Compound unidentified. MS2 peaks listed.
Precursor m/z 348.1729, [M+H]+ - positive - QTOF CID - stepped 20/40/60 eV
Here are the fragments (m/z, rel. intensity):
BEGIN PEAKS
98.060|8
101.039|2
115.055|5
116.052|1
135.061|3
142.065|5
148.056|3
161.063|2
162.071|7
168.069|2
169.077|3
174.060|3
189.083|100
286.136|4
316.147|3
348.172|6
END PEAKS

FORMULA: C18H22FN3O3
SMILES: COC1(C(=O)NC(C)c2ccc(-n3cccn3)c(F)c2)CCOCC1
NAME: N-[(1R)-1-[3-fluoro-4-(1H-pyrazol-1-yl)phenyl]ethyl]-4-methoxyoxane-4-carboxamide
